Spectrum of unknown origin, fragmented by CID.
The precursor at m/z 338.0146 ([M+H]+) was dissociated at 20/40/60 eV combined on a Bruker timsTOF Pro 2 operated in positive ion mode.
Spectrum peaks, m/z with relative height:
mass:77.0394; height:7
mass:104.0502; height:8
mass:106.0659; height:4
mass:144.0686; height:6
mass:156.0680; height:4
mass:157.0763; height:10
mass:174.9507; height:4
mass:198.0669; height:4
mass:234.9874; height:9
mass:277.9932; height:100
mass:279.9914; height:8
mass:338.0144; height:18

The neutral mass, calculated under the [M+H]+ assumption, is 338.0146 - 1.0073 = 337.0073 Da.
Allowing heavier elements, C13H12BrN3O3 fits at +3.3 ppm (RDBE 9).
Annotated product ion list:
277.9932 C11H9BrN3O+, loss of C2H4O2
198.0669 C11H8N3O+, loss of C2H5BrO2
174.9507 C4H4BrN2O+, loss of C9H9NO2
144.0686 C9H8N2+, loss of C4H5BrNO3
106.0659 C7H8N+, loss of C6H5BrN2O3
104.0502 C7H6N+, loss of C6H7BrN2O3
77.0394 C6H5+, loss of C7H8BrN3O3; phenyl
Matched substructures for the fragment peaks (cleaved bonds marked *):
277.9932 *CNc1cccc(Oc2ncc(Br)cn2)c1
198.0669 *CNc1cccc(Oc2ncc(*)cn2)c1
174.9507 *Oc1ncc(Br)cn1
106.0659 *CNc1cccc(*)c1
The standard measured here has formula C13H12BrN3O3 and structure COC(=O)CNc1cccc(Oc2ncc(Br)cn2)c1.
